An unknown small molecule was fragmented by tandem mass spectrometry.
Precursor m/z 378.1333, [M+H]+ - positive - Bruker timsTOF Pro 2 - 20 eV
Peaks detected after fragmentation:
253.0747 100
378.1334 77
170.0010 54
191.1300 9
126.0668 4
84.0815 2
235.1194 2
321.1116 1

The [M+H]+ assignment implies a neutral mass of 378.1333 - 1.0073 = 377.1260 Da.
Of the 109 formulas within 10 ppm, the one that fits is C17H20ClN5O3 (+1.5 ppm, RDBE 10).
Assign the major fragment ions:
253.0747 C12H14ClN2O2+, loss of C5H7N3O
191.1300 C10H15N4+, loss of C7H6ClNO3
170.0010 C7H5ClNO2+, loss of C10H16N4O
126.0668 C5H8N3O+, loss of C12H13ClN2O2
The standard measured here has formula C17H20ClN5O3 and structure c1cn(C2CCCN(C(=O)c3cnc(OC)c(Cl)c3)C2)nc1C(=O)NC.
Stereochemistry: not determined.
